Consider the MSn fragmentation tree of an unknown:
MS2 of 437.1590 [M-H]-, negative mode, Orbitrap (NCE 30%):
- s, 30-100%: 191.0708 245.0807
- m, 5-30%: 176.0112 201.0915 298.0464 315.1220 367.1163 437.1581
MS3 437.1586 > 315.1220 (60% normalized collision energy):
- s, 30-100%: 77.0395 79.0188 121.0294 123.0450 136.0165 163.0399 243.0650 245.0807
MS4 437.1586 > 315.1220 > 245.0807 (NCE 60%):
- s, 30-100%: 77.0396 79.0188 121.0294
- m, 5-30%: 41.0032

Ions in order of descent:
C25H25O7- -(C7H6O2)-> C18H19O5- -(C4H6O)-> C14H13O4-
- Chemical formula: C25H26O7
- Is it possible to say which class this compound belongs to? Flavones
- Structural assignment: C=C(C)C(O)Cc1c(O)cc(O)c2c(=O)c(CC=C(C)C)c(-c3ccc(O)cc3O)oc12
